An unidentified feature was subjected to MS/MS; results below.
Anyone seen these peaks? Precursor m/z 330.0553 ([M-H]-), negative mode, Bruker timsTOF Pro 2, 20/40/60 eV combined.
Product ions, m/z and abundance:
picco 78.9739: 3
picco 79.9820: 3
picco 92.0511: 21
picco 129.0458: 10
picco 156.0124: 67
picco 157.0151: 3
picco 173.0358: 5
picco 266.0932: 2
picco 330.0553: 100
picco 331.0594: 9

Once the [M-H]- adduct is accounted for, M = 330.0553 + 1.0073 = 331.0626 Da.
Taking C15H13N3O4S from the 81 candidates at 10 ppm (-0.3 ppm error, RDBE 11).
Can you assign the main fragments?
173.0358 C9H5N2O2-, loss of C6H7NO2S
156.0124 C6H6NO2S-, loss of C9H6N2O2
129.0458 C8H5N2-, loss of C7H7NO4S
Fragments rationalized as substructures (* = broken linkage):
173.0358 *Cc1nc2cc(C(=O)O)ccc2[nH]1
156.0124 *NS(=O)(=O)c1ccccc1
129.0458 *Cc1nc2cc(*)ccc2[nH]1
Output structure O=C(O)c1ccc2[nH]c(CNS(=O)(=O)c3ccccc3)nc2c1, formula C15H13N3O4S.
